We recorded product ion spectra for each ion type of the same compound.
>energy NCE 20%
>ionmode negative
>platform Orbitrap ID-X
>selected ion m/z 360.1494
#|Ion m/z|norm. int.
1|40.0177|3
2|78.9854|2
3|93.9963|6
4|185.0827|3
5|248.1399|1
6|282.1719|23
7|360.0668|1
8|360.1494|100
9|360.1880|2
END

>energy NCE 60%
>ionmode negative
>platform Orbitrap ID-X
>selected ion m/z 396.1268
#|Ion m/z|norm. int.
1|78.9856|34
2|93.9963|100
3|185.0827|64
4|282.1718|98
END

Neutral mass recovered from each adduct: 361.1567 from 360.1494 as [M-H]-; 361.1574 from 396.1268 as [M+Cl]-.
formula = C17H23N5O2S
fragments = from the [M-H]- precursor, 282.1719 C16H20N5-; 93.9963 CH4NO2S-
smiles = Cc1nc(NC2CCCC2CNS(C)(=O)=O)cc(-c2ccccn2)n1
